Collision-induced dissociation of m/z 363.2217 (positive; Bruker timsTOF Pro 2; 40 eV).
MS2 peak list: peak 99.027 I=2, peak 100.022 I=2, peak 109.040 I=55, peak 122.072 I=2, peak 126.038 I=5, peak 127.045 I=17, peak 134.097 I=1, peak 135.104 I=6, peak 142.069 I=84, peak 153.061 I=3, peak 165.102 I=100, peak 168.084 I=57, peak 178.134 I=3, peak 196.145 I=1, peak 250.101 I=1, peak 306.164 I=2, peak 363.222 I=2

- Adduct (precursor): [M+H]+
- Ion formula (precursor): C19H31N4OS+
- Formula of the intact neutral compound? C19H30N4OS
- Equivalents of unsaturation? 7
- Which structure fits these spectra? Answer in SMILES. CCC(C)n1nc(C(=O)N(C)C(C)c2sc(C(C)C)nc2C)cc1C
